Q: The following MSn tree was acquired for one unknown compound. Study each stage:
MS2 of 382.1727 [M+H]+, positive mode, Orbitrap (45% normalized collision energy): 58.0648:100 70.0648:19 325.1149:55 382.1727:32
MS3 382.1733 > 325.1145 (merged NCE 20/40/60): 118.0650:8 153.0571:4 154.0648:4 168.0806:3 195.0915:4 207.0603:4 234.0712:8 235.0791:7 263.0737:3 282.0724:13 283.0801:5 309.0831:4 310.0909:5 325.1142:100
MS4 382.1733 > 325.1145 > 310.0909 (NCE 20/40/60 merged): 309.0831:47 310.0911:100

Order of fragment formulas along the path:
C22H22F2N3O+ -(C3H7N)-> C19H15F2N2O+ -(CH3)-> C18H12F2N2O+
{"formula": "C22H21F2N3O", "class": "Organoheterocyclic compounds > Diazinanes > Piperazines", "smiles": "c1(-c2ccncc2-c2cc(F)c(O)c(F)c2)ccc(N2CCN(C)CC2)cc1"}
